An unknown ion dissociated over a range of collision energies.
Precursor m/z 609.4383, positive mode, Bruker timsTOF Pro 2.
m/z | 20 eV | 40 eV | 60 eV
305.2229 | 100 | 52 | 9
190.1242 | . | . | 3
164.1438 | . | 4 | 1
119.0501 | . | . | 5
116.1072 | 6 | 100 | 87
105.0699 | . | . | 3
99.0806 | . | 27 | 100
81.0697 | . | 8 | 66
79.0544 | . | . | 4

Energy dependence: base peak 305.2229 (C18H29N2O2+) at low CE -> 99.0806 (C6H11O+) at high CE.
- What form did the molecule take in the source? [2M+H]+
- Interpreted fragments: 305.2229 C18H29N2O2+, 116.1072 C6H14NO+, 99.0806 C6H11O+, 81.0697 C6H9+
- State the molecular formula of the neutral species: C18H28N2O2
- Structure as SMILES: Cc1ccccc1C(C)(C)CNC(=O)NC1CCCOCC1
